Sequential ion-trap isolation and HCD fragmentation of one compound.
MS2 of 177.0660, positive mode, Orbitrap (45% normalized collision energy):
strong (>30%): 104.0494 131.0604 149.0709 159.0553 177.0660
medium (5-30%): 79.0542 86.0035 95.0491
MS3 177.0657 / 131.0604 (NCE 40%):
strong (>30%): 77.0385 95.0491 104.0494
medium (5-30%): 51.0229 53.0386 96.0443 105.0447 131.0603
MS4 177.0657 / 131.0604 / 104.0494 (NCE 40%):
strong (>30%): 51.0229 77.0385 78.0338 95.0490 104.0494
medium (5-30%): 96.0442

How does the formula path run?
C9H9N2O2+, minus CH2O2 gives C8H7N2+, minus CHN gives C7H6N+
Question: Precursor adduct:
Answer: [M+H]+
Question: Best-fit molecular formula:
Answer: C9H8N2O2
Question: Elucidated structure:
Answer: Cc1ccn2cnc(C(=O)O)c2c1
